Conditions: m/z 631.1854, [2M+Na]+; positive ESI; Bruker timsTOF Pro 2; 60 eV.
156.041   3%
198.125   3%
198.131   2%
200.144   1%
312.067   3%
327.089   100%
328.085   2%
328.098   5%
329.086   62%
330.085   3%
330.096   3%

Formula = C16H17ClN2O2
Precursor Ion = C32H34Cl2N4NaO4+
Smiles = COc1cccc(Cl)c1CNC(=O)CCc1ccccn1
Name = N-[(2-chloro-6-methoxyphenyl)methyl]-3-(pyridin-2-yl)propanamide
